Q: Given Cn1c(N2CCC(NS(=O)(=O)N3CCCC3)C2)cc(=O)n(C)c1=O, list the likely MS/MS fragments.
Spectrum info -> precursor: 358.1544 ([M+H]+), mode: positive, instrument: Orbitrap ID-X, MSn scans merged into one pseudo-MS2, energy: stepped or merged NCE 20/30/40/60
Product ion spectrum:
**over 30%** 287.081
**5 to 30%** 54.034, 56.050, 69.045, 72.081, 81.045, 82.029, 109.076, 168.077, 173.038, 188.049, 358.155
